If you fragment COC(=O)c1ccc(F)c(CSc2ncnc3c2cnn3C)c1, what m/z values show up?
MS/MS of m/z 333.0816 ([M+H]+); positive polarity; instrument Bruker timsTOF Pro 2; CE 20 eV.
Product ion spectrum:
137.040 | 2 C8H6FO+; 167.051 | 100 C9H8FO2+; 301.056 | 5 C14H10FN4OS+; 333.082 | 30 C15H14FN4O2S+.
